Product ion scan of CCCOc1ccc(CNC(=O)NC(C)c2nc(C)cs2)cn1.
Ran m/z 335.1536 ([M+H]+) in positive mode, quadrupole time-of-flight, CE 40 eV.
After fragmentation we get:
m/z (Th) | Height | label
:-: | :-: | :-:
73.012 | 2 | 
80.050 | 2 | C5H6N+
108.045 | 42 | C6H6NO+
125.072 | 3 | C6H9N2O+
126.038 | 100 | C6H8NS+
151.051 | 7 | C7H7N2O2+
